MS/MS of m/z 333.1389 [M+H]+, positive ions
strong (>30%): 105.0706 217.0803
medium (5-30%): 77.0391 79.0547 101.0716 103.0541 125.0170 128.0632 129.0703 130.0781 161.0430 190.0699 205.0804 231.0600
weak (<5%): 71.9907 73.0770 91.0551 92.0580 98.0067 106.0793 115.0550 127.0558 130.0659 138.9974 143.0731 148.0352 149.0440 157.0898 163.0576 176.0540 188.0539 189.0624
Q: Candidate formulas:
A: C16H20N4O2S (+2.8 ppm), C13H19ClF2N6 (-3.5 ppm), C16H17FN4O3 (+9.5 ppm); 64 CHNOPSFCl formulas within 10 ppm
Q: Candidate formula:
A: C16H20N4O2S
Q: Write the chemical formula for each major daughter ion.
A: 231.0600 C12H11N2OS+, 217.0803 C12H13N2S+, 205.0804 C11H13N2S+, 105.0706 C8H9+, 101.0716 C4H9N2O+
Q: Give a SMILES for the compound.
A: Cc1cccc(Cc2cnc(NC(=O)CN(C)CC(N)=O)s2)c1
Q: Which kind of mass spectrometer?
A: Bruker timsTOF Pro 2
Q: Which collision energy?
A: 60 eV
Q: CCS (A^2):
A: 182.8
